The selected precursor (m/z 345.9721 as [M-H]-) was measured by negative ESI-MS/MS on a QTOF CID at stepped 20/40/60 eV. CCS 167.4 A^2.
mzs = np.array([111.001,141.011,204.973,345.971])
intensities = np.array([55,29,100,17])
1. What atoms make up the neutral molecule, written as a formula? C13H11Cl2NO4S
2. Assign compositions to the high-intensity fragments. 204.973 C7H6ClO3S-; 141.011 C7H6ClO-; 111.001 C6H4Cl-
3. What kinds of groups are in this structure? phenol; methoxy; aniline nitrogen; sulfonamide; benzene ring; aryl chloride
4. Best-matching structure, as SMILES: COc1ccc(Cl)cc1S(=O)(=O)Nc1cc(Cl)ccc1O
5. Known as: 5-chloro-N-(5-chloro-2-hydroxyphenyl)-2-methoxybenzene-1-sulfonamide
